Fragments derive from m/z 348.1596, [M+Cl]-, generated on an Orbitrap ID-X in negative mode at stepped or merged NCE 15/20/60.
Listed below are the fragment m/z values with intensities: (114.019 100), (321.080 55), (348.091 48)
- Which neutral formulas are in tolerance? C17H23N5O (-0.2 ppm), C13H28FNO6 (+0.4 ppm), C17H31NS2 (+1.3 ppm), C9H27N7O3S (+1.9 ppm), C14H29F2NO2S (+4.8 ppm); 9 CHNOPSFCl formulas within 5 ppm
- Based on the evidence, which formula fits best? C17H23N5O
- Substructures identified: amide; benzene ring
- Propose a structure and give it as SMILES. Cc1ccc(-n2nnnc2CNC(=O)CCC2CCCC2)cc1
